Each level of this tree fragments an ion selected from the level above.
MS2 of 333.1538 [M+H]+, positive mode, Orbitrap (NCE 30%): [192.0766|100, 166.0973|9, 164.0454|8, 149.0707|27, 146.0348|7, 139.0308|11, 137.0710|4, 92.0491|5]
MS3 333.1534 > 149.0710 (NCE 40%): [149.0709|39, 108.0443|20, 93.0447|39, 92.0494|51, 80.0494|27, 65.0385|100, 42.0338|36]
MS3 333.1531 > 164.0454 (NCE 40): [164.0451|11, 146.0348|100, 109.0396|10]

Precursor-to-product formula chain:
C14H20F3N4O2+ -(C6H11F3N2O)-> C8H9N2O+
C14H20F3N4O2+ -(C7H14F3N)-> C7H6N3O2+
1. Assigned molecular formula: C14H19F3N4O2
2. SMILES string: CC(C)C(NC(=O)N1CCc2c(ncn(C)c2=O)C1)C(F)(F)F
